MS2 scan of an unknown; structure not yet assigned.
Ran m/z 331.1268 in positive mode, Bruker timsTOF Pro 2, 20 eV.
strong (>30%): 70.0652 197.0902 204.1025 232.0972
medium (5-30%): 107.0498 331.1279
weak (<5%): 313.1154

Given [M+H]+, one obtains M = 331.1268 - 1.0073 = 330.1195 Da.
Q: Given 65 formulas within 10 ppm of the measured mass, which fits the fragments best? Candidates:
C15H17F3N2O3 +1.2 ppm, 100%
C10H15FN8O4 -1.5 ppm, 100%
C13H14N8O3 +1.9 ppm, 100%
Fragment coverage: C15H17F3N2O3 equals C13H14N8O3. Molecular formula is C15H17F3N2O3 (+1.2 ppm, RDBE 7).
Annotated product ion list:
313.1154 C15H16F3N2O2+, loss of water (H2O)
232.0972 C13H14NO3+, loss of C2H4F3N
204.1025 C12H14NO2+, loss of C3H4F3NO
197.0902 C7H12F3N2O+, loss of C8H6O2
70.0652 C4H8N+, loss of C11H10F3NO3; pyrrolinium (proline/pyrrolidine immonium)
Cleavage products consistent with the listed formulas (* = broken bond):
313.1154 *c1ccccc1CC(=O)N1CCCC1C(=O)NCC(F)(F)F
232.0972 *C(=O)C1CCCN1C(=O)Cc1ccccc1O
204.1025 *C1CCCN1C(=O)Cc1ccccc1O
197.0902 *N1CCCC1C(=O)NCC(F)(F)F
Hence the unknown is O=C(NCC(F)(F)F)C1CCCN1C(=O)Cc1ccccc1O, corresponding to C15H17F3N2O3.
